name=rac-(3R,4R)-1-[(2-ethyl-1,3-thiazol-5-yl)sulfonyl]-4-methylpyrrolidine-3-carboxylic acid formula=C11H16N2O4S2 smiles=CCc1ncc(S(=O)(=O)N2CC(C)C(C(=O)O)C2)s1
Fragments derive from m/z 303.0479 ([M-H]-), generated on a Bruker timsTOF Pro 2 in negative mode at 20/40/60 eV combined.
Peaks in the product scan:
BIG PEAKS, 30-100%: [259.058 [C10H15N2O2S2-] 112.022 [C5H6NS-]]
MID-SIZE PEAKS, 5-30%: [175.985 [C5H6NO2S2-] 303.046 [C11H15N2O4S2-]]
SMALL PEAKS, 0-5%: [146.027 [C5H8NO2S-] 190.995 [C5H7N2O2S2-] 77.965 [NO2S-]]
